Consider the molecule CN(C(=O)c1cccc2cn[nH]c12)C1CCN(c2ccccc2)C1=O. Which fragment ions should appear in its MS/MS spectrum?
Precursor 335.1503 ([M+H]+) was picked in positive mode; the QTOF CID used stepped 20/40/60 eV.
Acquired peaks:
90.0340, 15 C6H4N+ | 117.0451, 21 C7H5N2+ | 145.0401, 100 C8H5N2O+ | 335.1506, 12 C19H19N4O2+
